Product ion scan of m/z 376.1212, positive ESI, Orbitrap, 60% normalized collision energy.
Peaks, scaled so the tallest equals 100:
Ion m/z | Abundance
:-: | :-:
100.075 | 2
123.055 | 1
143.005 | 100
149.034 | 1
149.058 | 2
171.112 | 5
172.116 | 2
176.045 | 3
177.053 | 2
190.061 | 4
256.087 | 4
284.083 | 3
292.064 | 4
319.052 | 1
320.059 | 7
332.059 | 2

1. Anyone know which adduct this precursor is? [M+H]+
2. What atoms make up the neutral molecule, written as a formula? C19H19ClFN3O2
3. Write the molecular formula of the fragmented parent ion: C19H20ClFN3O2+
4. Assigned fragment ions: 320.059 C15H12ClFN3O2+, 292.064 C14H12ClFN3O+, 143.005 C7H5ClF+
5. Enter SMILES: CCOc1cc2ncnc(NCc3c(F)cccc3Cl)c2cc1OCC
